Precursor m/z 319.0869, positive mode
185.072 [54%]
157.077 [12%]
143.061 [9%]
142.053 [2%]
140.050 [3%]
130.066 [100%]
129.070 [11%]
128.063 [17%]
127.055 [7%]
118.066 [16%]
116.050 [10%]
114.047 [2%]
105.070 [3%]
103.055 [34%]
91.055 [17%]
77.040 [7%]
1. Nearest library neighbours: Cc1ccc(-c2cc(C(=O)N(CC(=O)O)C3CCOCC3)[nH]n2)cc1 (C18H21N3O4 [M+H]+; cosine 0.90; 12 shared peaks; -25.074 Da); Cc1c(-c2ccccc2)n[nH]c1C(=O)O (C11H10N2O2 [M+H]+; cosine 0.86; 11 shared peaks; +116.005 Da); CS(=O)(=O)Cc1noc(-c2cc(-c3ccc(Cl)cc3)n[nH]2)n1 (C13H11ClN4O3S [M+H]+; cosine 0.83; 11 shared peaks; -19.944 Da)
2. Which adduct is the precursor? [M+H]+
3. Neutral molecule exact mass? 318.0787
4. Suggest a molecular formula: C14H14N4O3S
5. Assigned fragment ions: 157.077 C10H9N2+, 143.061 C9H7N2+, 91.055 C7H7+, 77.040 C6H5+
6. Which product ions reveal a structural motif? 77.040 = phenyl
7. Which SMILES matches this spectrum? Cc1ccc(-c2cc(-c3nc(CS(C)(=O)=O)no3)[nH]n2)cc1
8. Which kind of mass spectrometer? Bruker timsTOF Pro 2
9. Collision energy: 60 eV
10. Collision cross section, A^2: 176.4
